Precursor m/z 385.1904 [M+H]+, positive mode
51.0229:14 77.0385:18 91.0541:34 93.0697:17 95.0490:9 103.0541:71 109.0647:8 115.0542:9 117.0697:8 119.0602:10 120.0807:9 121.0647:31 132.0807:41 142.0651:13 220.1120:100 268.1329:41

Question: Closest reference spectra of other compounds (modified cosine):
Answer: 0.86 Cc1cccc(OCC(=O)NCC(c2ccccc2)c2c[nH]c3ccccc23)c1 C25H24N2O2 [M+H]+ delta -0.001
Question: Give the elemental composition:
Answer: C25H24N2O2
Question: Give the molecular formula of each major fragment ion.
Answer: 268.1329 C17H18NO2+; 220.1120 C16H14N+; 103.0541 C8H7+
Question: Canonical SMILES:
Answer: Cc1ccc(OCC(=O)NCC(c2ccccc2)c2c[nH]c3ccccc23)cc1
Question: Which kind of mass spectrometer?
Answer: Orbitrap ID-X, MSn scans merged into one pseudo-MS2
Question: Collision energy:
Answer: stepped or merged NCE 15/20/40/60
